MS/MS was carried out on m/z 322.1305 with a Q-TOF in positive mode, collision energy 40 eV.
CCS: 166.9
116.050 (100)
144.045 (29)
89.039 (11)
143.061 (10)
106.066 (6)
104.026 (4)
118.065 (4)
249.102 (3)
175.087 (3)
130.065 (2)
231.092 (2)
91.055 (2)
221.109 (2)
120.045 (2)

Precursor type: [M+H]+
Candidate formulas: C14H24FNO2S2 (-0.1 ppm), C17H15N5O2 (+2.0 ppm), C17H23NOS2 (+3.5 ppm), C14H19ClF3N3 (+3.9 ppm), C14H19N5O2S (-8.5 ppm); 44 CHNOPSFCl formulas within 10 ppm
Anyone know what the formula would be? C17H15N5O2
Signature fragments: 91.055 = benzyl/tropylium
Functional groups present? amide, benzene ring
Tentative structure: NC(=O)Cc1ccc(NC(=O)c2ccccc2-n2ccnn2)cc1
